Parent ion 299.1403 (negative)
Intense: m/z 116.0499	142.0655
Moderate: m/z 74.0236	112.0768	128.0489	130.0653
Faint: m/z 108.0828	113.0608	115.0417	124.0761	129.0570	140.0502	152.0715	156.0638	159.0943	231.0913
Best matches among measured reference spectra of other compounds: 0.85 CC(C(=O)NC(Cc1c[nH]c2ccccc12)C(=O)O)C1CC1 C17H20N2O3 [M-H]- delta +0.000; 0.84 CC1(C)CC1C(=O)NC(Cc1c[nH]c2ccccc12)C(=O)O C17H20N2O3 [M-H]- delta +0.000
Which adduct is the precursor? [M-H]-
Possible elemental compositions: C17H20N2O3 (+0.6 ppm), C8H25N6O2PS (-7.2 ppm), C10H25N2O6P (+8.5 ppm); 33 CHNOPSFCl formulas within 10 ppm
Give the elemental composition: C17H20N2O3
The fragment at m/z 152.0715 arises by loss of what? C9H9NO
Which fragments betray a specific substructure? 74.0236 = glycinate
Which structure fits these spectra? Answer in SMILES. O=C(NC(Cc1c[nH]c2ccccc12)C(=O)O)C1CCCC1
Instrument: Bruker timsTOF Pro 2
Collision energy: 60 eV
Collision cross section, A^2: 174.7
